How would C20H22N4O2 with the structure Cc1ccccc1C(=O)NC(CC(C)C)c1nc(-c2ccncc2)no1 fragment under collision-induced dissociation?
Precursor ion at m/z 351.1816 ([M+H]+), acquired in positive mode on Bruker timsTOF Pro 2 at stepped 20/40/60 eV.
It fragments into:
strong (>30%): 91.0550 105.0454 119.0497 351.1835
medium (5-30%): 121.0403 148.0512
CCS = 201.9
